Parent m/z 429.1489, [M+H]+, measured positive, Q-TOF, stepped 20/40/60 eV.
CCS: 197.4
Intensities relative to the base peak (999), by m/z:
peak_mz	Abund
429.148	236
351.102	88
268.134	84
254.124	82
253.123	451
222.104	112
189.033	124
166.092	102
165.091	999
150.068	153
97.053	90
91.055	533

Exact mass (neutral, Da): 428.1406. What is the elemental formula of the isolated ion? C22H25N2O5S+. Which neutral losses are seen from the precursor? C6H6 (benzene) to 351.102. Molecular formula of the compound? C22H24N2O5S. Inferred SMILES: COc1cc2c(cc1OC)C(c1ccccc1)N(S(=O)(=O)c1c(C)noc1C)CC2. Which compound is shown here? 2-[(3,5-dimethyl-1,2-oxazol-4-yl)sulfonyl]-6,7-dimethoxy-1-phenyl-1,2,3,4-tetrahydroisoquinoline.
